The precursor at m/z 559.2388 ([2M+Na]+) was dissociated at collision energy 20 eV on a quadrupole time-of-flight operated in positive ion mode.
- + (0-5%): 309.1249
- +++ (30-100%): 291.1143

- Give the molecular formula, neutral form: C13H20N2O2S
